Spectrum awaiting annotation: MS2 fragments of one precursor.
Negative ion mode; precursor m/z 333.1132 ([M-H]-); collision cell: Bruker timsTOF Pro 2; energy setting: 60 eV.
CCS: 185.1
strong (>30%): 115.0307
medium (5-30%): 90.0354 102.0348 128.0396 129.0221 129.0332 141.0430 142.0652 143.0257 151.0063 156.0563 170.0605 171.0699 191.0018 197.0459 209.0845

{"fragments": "156.0563 C9H6N3-; 90.0354 C6H4N-", "formula": "C16H19ClN4O2", "rdbe": "9", "groups": "amide, methoxy, benzene ring, aryl chloride", "smiles": "COCCC1(C(=O)Nc2ccc(-c3n[nH]c(C)n3)c(Cl)c2)CC1"}
